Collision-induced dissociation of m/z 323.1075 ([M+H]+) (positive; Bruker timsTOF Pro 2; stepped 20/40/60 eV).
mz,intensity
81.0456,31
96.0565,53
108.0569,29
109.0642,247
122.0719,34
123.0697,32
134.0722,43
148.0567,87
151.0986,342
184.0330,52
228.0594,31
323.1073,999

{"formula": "C15H16ClFN4O", "groups": "tertiary amine; aniline nitrogen; benzene ring; morpholine; pyrimidine; aryl fluoride; aryl chloride", "smiles": "Nc1ccnc(CN2CCOC(c3ccc(F)cc3Cl)C2)n1"}
